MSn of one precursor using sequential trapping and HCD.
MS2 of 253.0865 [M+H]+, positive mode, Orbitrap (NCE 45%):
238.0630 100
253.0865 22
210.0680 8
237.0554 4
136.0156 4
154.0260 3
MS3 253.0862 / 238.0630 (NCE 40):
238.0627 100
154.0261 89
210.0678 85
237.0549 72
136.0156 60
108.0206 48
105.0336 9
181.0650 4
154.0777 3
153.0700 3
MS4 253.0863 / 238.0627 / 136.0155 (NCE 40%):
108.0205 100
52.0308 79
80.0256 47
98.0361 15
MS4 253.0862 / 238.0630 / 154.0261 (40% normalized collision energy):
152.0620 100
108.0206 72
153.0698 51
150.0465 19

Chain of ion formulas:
C16H13O3+, minus CH3 gives C15H10O3+
formula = C16H12O3
smiles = COc1cccc2oc(-c3ccccc3)cc(=O)c12
name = 5-Methoxyflavone
